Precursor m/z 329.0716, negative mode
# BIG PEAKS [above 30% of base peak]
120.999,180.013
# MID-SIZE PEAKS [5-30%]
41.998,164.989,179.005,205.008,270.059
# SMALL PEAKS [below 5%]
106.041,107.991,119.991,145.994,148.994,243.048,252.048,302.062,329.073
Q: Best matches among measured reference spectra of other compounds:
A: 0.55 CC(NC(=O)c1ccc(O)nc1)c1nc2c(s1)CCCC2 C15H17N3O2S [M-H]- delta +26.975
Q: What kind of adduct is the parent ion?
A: [M-H]-
Q: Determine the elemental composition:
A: C15H14N4O3S
Q: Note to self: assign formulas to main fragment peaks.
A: 180.013 C8H6NO2S-, 179.005 C8H5NO2S-, 120.999 C6H3NS-
Q: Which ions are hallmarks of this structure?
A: 41.998 = cyanate
Q: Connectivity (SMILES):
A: O=C(OC)c1cc2[nH]c(C(=O)N3Cc4cnn(C)c4C3)cc2s1
Q: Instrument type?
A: Orbitrap ID-X
Q: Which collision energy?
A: NCE 45%
